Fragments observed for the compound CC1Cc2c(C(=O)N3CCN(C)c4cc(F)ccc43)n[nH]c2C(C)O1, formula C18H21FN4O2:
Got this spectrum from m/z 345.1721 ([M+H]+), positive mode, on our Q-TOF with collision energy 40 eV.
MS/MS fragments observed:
M/Z	abundance
67.0180	3
135.0560	71
151.0671	2
152.0747	3
158.0418	3
165.0826	4
166.0907	14
179.0823	100
